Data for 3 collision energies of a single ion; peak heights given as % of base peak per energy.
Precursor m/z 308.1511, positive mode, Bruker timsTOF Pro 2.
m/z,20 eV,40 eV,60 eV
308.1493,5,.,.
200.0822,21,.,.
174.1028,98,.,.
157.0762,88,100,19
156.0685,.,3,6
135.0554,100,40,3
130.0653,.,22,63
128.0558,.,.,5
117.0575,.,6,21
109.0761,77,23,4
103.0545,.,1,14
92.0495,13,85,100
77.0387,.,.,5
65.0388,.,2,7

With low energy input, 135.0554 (C7H7N2O+) is the prominent product ion; with high energy input, 92.0495 (C6H6N+) is.
Q: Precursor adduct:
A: [M+H]+
Q: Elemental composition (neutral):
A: C17H17N5O
Q: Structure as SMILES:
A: O=C(NCc1ccccn1)NCc1ccccc1-n1cccn1
